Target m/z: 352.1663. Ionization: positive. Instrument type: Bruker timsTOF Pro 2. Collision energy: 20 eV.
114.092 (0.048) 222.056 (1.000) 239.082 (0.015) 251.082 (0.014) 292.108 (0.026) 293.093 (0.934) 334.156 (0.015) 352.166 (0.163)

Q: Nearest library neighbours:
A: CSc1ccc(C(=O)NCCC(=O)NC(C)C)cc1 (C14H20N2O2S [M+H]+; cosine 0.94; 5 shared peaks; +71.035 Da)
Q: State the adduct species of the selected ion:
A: [M+H]+
Q: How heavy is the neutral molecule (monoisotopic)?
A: 351.1583
Q: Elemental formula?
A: C20H21N3O3
Q: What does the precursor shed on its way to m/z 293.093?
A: C3H9N
Q: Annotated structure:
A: CC(C)NC(=O)CCNC(=O)c1ccc2nc(-c3ccccc3)oc2c1
